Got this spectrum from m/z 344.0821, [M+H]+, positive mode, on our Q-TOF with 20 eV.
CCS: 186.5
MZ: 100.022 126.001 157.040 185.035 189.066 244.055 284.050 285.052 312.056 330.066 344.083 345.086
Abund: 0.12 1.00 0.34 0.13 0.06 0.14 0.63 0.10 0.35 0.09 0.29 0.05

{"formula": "C15H13N5O3S", "smiles": "c1ccc(NC(=O)c2scnc2C)cc1-n1cc(C(=O)OC)nn1"}
